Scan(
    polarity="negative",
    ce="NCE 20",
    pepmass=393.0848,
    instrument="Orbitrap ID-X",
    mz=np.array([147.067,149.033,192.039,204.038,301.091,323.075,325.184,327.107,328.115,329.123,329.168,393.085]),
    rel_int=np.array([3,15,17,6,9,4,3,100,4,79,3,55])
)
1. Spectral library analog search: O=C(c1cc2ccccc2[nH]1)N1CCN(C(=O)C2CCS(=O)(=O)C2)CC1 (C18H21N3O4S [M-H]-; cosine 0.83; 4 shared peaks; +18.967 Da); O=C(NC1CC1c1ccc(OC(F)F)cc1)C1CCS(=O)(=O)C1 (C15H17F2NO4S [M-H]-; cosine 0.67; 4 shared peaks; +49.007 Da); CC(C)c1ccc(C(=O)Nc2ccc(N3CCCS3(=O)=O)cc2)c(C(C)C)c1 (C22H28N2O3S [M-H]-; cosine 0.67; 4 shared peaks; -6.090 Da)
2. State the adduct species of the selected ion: [M-H]-
3. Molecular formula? C14H17F3N4O4S
4. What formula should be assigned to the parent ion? C14H16F3N4O4S-
5. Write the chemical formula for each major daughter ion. 329.123 C14H16F3N4O2-; 327.107 C14H14F3N4O2-; 301.091 C12H12F3N4O2-; 192.039 C6H5F3N3O-; 149.033 C5H4F3N2-
6. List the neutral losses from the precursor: O2S (sulfur dioxide) to 329.123
7. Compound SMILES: CNC(=O)C1CCS(=O)(=O)C12CN(C(=O)c1n[nH]c(C(F)(F)F)c1C)C2
